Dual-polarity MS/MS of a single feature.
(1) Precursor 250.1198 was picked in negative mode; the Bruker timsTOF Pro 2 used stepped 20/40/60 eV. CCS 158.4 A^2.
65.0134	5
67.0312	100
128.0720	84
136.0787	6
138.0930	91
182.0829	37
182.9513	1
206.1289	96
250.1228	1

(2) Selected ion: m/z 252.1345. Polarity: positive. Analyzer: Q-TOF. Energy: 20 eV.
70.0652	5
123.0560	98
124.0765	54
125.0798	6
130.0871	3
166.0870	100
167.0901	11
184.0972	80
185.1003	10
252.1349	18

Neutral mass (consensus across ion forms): 251.1271 from 250.1198 as [M-H]-, 251.1272 from 252.1345 as [M+H]+
Question: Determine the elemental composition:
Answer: C12H17N3O3
Question: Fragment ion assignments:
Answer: from the [M-H]- precursor, 206.1289 C11H16N3O-, 182.0829 C9H12NO3-, 138.0930 C8H12NO-, 128.0720 C6H10NO2-, 67.0312 C3H3N2-
Question: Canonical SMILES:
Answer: C(CC(=O)N1CCCC1CC(=O)O)n1cccn1
